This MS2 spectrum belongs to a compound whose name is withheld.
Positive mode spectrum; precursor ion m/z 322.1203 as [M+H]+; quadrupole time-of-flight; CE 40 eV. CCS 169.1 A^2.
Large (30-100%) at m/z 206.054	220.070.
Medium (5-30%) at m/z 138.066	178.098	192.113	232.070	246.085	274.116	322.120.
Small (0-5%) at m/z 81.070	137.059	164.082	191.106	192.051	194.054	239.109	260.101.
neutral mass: 321.1123
precursor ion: C13H19F3N3OS+
fragments: 274.116 C12H15F3N3O+, 220.070 C8H9F3N3O+, 206.054 C7H7F3N3O+
neutral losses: CH4S (methanethiol) to 274.116
formula: C13H18F3N3OS
rdbe: 5
groups: thioether, piperidine, trifluoromethyl
smiles: FC(F)(F)COc1ccc(N2CCCC(CSC)C2)nn1
